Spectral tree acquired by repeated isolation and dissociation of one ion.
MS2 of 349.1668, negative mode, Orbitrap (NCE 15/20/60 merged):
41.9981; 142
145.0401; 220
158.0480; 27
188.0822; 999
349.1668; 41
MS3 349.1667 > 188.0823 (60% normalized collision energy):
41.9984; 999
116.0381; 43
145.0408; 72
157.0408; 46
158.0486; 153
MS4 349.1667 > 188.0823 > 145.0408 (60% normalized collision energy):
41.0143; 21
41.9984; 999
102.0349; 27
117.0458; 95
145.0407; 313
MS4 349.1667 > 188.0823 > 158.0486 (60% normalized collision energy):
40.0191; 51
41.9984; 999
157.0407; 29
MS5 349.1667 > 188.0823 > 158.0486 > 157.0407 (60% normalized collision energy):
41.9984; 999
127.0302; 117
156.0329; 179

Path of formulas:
C20H21N4O2- -(C10H11NO)-> C10H10N3O- -(C2H5N)-> C8H5N2O-
C20H21N4O2- -(C10H11NO)-> C10H10N3O- -(CH4N)-> C9H6N2O- -(H)-> C9H5N2O-
Adduct	[M-H]-
Formula	C20H22N4O2
Smiles	Cc1cccc(CCNC(=O)N(C)Cc2nc3ccccc3c(=O)[nH]2)c1
